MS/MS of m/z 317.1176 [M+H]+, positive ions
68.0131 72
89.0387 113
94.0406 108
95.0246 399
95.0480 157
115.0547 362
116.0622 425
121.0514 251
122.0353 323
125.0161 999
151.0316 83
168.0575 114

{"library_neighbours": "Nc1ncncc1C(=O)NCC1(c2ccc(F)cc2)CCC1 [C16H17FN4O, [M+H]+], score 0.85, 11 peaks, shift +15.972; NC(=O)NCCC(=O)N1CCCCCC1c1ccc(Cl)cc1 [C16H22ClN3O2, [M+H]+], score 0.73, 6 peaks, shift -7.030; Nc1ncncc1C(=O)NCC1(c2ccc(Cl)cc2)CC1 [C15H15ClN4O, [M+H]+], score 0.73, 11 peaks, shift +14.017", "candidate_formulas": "C16H17ClN4O (+3.9 ppm), C9H11F3N10 (-5.4 ppm), C8H21ClN6O3S (+6.0 ppm), C10H24N2O5S2 (-7.4 ppm); 60 CHNOPSFCl formulas within 10 ppm", "formula": "C16H17ClN4O", "diagnostic_ions": "125.0161 = chlorobenzyl", "smiles": "c1ncnc(N)c1C(=O)NCC1(c2ccc(Cl)cc2)CCC1", "instrument": "Bruker timsTOF Pro 2", "collision_energy": "60 eV"}
